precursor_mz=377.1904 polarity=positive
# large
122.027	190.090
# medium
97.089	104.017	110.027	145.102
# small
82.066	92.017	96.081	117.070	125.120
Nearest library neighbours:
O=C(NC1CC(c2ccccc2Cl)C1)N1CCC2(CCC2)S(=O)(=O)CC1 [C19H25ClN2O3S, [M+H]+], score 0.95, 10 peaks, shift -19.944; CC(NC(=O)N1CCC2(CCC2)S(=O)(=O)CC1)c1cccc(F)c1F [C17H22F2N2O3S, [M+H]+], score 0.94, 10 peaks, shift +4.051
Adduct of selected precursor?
[M+H]+
Calculate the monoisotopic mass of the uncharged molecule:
376.1821
Possible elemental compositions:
C17H26F6O2 (-1.5 ppm), C20H28N2O3S (+2.8 ppm), C18H25FN6S (-3.8 ppm), C23H24F4 (+4.5 ppm), C13H31ClFN4O3P (+6.6 ppm); 77 CHNOPSFCl formulas within 10 ppm
Proposed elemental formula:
C20H28N2O3S
Fragment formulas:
190.090 C8H16NO2S+; 122.027 C3H8NO2S+; 104.017 C3H6NOS+
Please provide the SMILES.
O=C(NC1CCc2ccccc2CC1)N1CCC2(CCC2)S(=O)(=O)CC1
Instrument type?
Bruker timsTOF Pro 2
Which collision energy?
40 eV
CCS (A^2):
185.9
